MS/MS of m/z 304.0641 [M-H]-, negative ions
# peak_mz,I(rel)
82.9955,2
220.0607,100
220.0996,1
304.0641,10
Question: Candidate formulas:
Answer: C8H10ClF2N9 (-0.7 ppm), C10H15F4NO3S (+1.6 ppm), C15H15NO4S (-2.6 ppm); 25 CHNOPSFCl formulas within 5 ppm
Question: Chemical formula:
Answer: C15H15NO4S
Question: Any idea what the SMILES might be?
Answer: CC(O)(CNC(=O)c1ccc2c(c1)OCO2)c1cccs1
Question: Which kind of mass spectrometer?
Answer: Orbitrap ID-X
Question: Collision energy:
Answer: 15% (normalized)
